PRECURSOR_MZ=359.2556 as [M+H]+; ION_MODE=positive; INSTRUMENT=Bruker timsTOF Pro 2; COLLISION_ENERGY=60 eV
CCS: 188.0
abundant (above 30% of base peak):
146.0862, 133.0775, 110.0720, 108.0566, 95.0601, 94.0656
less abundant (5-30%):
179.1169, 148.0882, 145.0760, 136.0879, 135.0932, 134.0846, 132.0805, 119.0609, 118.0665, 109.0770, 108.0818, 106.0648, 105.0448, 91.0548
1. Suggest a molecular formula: C19H30N6O
2. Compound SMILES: Cc1cc(N2CCC(NCC3CCCOC3c3ccnn3C)CC2)[nH]n1
